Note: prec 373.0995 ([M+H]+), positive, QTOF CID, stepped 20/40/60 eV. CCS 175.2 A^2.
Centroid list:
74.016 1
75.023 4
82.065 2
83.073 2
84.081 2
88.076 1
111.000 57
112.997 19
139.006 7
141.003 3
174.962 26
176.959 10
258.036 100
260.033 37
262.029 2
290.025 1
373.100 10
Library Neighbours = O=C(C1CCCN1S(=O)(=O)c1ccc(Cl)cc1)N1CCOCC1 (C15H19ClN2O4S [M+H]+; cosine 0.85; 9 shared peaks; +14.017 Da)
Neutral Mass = 372.0911
Candidate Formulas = C16H21ClN2O4S (+3.1 ppm), C9H16Cl2F2N10 (+4.8 ppm), C13H16F4N2O6 (-6.0 ppm), C13H22ClF5O2S (-7.2 ppm), C16H18ClFN2O5 (+9.1 ppm); 147 CHNOPSFCl formulas within 10 ppm
Formula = C16H21ClN2O4S
Diagnostic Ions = 84.081 = tetrahydropyridinium (piperidine type)
Smiles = O=C(C1CCCCN1S(=O)(=O)c1ccccc1Cl)N1CCOCC1
